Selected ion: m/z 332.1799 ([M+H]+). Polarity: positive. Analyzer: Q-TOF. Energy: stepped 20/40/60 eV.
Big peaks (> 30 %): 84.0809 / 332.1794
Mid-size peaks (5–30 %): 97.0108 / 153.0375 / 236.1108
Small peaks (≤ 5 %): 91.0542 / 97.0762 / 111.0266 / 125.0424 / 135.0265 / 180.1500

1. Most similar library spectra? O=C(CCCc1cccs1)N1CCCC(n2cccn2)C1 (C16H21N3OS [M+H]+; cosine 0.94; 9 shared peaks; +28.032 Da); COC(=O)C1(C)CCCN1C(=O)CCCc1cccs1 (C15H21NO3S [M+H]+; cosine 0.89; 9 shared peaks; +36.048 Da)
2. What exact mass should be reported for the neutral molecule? 331.1718
3. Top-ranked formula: C18H25N3OS
4. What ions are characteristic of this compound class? 84.0809 = tetrahydropyridinium (piperidine type)
5. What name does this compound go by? 1-[3-(3,5-dimethyl-1H-pyrazol-1-yl)piperidin-1-yl]-4-(thiophen-2-yl)butan-1-one
6. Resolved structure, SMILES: Cc1cc(C)n(C2CCCN(C(=O)CCCc3cccs3)C2)n1
